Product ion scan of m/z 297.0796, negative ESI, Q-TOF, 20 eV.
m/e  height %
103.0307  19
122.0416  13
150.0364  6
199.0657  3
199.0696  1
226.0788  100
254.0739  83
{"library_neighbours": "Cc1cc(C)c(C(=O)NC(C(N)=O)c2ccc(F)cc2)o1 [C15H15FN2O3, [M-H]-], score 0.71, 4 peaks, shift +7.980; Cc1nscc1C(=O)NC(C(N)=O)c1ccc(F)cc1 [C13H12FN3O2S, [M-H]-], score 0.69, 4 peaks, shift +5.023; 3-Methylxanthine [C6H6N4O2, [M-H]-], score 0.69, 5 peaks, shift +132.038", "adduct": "[M-H]-", "formula": "C15H11FN4O2", "fragments": "254.0739 C14H9FN3O-, 226.0788 C13H9FN3-, 103.0307 C6H3N2-", "smiles": "N#Cc1ccc(C(=O)NC(C(N)=O)c2ccc(F)cc2)nc1", "name": "2-[(5-cyanopyridin-2-yl)formamido]-2-(4-fluorophenyl)acetamide"}
